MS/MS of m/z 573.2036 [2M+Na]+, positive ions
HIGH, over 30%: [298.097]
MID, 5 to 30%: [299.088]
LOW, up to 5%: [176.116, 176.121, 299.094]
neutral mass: 275.1070
formula: C14H14FN3O2
instrument: Bruker timsTOF Pro 2
collision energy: 20/40/60 eV combined
ccs: 225.5
